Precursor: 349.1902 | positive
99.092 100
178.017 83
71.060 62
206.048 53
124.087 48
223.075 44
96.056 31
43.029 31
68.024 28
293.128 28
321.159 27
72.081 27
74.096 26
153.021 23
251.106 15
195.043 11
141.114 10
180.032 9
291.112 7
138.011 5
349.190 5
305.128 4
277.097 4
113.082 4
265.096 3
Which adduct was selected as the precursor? [M+H]+
Candidate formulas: C17H25ClN6 (0.0 ppm), C17H24F4N2O (+1.3 ppm), C15H29N2O5P (+4.4 ppm), C9H23F3N8O3 (-4.6 ppm); 19 CHNOPSFCl formulas within 5 ppm
Formula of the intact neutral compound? C17H25ClN6
What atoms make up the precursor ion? C17H26ClN6+
Major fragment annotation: 321.159 C15H22ClN6+, 293.128 C13H18ClN6+, 72.081 C4H10N+
Structural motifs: aniline nitrogen, benzene ring, aryl chloride
Any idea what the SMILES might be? CCN(CC)c1nc(Nc2ccc(Cl)cc2)nc(N(CC)CC)n1
Instrument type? Orbitrap ID-X
Energy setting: 60% (normalized)
